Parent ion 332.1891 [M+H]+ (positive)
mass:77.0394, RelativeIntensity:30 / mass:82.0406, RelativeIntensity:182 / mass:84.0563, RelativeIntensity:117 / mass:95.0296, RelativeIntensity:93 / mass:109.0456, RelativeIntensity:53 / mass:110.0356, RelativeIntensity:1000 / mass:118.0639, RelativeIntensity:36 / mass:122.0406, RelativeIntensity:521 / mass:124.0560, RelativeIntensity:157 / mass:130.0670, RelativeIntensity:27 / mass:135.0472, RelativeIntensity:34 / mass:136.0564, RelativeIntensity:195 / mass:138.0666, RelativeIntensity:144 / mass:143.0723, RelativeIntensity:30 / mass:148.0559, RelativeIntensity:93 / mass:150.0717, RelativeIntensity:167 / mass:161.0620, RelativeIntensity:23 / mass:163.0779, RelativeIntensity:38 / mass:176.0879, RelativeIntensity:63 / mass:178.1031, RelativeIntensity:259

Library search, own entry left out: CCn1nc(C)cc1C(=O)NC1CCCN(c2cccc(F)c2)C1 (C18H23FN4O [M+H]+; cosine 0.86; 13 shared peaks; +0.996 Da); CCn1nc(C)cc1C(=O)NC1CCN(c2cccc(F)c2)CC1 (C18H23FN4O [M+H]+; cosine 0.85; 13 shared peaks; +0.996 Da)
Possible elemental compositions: C9H24ClF2N9 (+2.1 ppm), C17H22FN5O (+3.0 ppm), C13H27F2NO6 (+3.6 ppm), C13H28ClF2N3O2 (-6.0 ppm), C16H26FNO5 (+7.0 ppm); 23 CHNOPSFCl formulas within 10 ppm
Formula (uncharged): C17H22FN5O
Please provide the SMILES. CCn1nccc1NC(=O)NC1CCCN(c2ccccc2F)C1
Instrument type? Bruker timsTOF Pro 2
Collision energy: 60 eV
CCS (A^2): 184.6
